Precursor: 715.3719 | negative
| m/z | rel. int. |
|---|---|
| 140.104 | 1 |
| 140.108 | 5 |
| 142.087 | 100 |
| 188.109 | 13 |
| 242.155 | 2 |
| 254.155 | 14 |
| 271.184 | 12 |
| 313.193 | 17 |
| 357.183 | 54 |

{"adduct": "[2M-H]-", "formula": "C20H26N2O4", "fragments": "357.183 C20H25N2O4-, 313.193 C19H25N2O2-, 142.087 C7H12NO2-", "groups": "carboxylic acid, amide, benzene ring, pyrrolidine", "name": "1-[2-(2-acetyl-1,2,3,4-tetrahydroisoquinolin-1-yl)acetyl]-5,5-dimethylpyrrolidine-3-carboxylic acid", "smiles": "CC(=O)N1CCc2ccccc2C1CC(=O)N1CC(C(=O)O)CC1(C)C", "instrument": "Bruker timsTOF Pro 2", "collision_energy": "60 eV", "ccs": "262.5"}
